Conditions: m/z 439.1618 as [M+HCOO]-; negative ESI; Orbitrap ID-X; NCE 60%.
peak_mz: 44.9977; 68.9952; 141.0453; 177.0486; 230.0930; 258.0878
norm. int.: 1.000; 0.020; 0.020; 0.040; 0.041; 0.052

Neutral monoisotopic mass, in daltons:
394.1641
Chemical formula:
C21H22N4O4
Determine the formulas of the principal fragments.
258.0878 C13H12N3O3-, 230.0930 C12H12N3O2-
Molecular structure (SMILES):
COc1cccc(N2CC(C(=O)NCc3cc(-c4ccco4)n(C)n3)CC2=O)c1
